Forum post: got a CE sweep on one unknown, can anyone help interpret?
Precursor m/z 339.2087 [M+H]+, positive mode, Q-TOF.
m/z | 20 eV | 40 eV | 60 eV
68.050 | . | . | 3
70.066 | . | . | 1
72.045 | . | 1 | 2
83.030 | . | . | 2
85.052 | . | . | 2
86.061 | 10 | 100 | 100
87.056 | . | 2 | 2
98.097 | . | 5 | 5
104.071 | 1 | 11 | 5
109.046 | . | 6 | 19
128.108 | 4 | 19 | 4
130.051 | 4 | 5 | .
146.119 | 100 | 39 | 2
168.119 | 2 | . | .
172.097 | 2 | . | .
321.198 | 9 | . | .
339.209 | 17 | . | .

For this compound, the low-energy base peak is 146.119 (C7H16NO2+) and the high-energy base peak is 86.061 (C4H8NO+).
What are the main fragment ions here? 146.119 C7H16NO2+, 128.108 C7H14NO+, 109.046 C7H6F+, 86.061 C4H8NO+. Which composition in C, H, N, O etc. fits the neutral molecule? C18H27FN2O3. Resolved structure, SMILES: CC(O)CC1COCCN1C(=O)NCC(C)(C)c1cccc(F)c1.
